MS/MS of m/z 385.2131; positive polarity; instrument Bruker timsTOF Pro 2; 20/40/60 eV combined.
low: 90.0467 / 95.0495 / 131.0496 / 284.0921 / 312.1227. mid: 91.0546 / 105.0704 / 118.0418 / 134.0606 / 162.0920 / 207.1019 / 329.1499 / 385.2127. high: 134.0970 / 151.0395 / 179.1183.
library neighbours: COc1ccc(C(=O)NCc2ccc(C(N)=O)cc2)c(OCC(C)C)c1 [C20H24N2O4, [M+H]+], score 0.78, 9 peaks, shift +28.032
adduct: [M+H]+
candidate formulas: C22H28N2O4 (+2.4 ppm), C14H33ClN6O2S (-4.2 ppm), C13H27F3N8S (+7.0 ppm); 65 CHNOPSFCl formulas within 10 ppm
formula: C22H28N2O4
precursor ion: C22H29N2O4+
diagnostic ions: 91.0546 = benzyl/tropylium
groups: amide; methoxy; benzene ring
smiles: COc1ccc(C(=O)NCc2ccc(C(=O)N(C)C)cc2)c(OCC(C)C)c1
name: N-{[4-(dimethylcarbamoyl)phenyl]methyl}-4-methoxy-2-(2-methylpropoxy)benzamide
